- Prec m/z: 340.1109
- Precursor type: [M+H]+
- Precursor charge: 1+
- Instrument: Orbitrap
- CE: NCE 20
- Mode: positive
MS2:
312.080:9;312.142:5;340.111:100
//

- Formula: C18H17N3O2S
- Assign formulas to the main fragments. 312.080 C16H14N3O2S+
- Identify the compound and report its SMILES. s1cccc1-c1cncc(CNC(=O)c2ccc(OCC)nc2)c1
